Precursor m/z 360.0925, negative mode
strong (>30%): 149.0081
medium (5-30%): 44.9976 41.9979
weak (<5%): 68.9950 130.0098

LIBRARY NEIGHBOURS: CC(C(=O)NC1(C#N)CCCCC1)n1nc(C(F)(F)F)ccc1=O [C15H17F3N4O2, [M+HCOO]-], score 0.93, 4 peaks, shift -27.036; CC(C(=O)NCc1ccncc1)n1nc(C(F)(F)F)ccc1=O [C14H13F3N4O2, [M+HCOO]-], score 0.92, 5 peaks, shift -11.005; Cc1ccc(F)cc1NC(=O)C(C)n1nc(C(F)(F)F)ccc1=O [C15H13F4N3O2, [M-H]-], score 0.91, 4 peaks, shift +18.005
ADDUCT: [M+HCOO]-
FORMULA: C12H12F3N5O2
DIAGNOSTIC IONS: 41.9979 = cyanate
SMILES: CC(C(=O)Nc1cnn(C)c1)n1nc(C(F)(F)F)ccc1=O
INSTRUMENT: Orbitrap ID-X
COLLISION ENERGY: 60% (normalized)
